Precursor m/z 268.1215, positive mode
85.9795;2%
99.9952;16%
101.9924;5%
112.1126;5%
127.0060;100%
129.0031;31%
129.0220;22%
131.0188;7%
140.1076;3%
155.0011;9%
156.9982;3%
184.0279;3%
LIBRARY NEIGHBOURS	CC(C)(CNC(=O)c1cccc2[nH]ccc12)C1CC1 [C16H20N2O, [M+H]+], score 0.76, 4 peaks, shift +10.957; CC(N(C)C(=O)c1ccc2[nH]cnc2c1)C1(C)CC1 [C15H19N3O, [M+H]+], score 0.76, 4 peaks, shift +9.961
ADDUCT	[M+H]+
NEUTRAL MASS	267.1138
CANDIDATE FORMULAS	C13H18ClN3O (+1.4 ppm), C12H18N3O2P (+2.1 ppm), C12H23Cl2NO (-5.4 ppm), C14H13N5O (+8.3 ppm), C8H18FN5O2S (-8.6 ppm); 16 CHNOPSFCl formulas within 10 ppm
FORMULA	C13H18ClN3O
FRAGMENTS	155.0011 C6H4ClN2O+, 129.0220 C5H6ClN2+, 127.0060 C5H4ClN2+, 112.1126 C7H14N+
SMILES	Cc1ncc(Cl)c(C(=O)N2CCCCCCC2)n1
INSTRUMENT	Bruker timsTOF Pro 2
COLLISION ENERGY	40 eV
CCS	157.4
